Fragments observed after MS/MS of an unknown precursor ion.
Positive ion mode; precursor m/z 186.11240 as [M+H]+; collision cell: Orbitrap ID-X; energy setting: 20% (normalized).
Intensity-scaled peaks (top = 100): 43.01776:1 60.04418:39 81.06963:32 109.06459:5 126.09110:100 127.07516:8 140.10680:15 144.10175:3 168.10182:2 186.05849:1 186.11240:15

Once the [M+H]+ adduct is accounted for, M = 186.11240 - 1.0073 = 185.1051 Da.
We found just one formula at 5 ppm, C9H15NO3, with -0.4 ppm error and RDBE 3.
Formulas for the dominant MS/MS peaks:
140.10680 C8H14NO+, loss of formic acid (or H2O + CO) (CH2O2)
127.07516 C7H11O2+, loss of C2H5NO
126.09110 C7H12NO+, loss of C2H4O2
109.06459 C7H9O+, loss of C2H7NO2
81.06963 C6H9+, loss of C3H7NO3
60.04418 C2H6NO+, loss of C7H10O2
Rough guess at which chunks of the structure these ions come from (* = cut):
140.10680 *C1CCC(NC(C)=O)CC1
127.07516 *C1CCC(C(=O)O)CC1
109.06459 *C(=O)C1CCC(*)CC1
81.06963 *C1CCC(*)CC1
The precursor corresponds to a C9H15NO3 species with structure CC(=O)NC1CCC(C(=O)O)CC1.
